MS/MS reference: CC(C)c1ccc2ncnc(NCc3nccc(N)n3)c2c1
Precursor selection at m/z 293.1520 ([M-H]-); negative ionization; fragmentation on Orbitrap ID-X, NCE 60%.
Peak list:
67.030 [1000]
94.041 [291] C4H4N3-
184.087 [207] C11H10N3-
